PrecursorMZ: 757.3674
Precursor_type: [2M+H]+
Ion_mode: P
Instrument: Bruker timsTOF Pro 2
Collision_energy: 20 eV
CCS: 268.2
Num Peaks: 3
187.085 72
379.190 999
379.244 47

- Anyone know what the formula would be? C20H22N6O2
- Identify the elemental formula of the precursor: C40H45N12O4+
- Any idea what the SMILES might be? CC(NC(=O)c1cccc(N(C)C)c1)c1ccc(-n2cc(C(N)=O)nn2)cc1
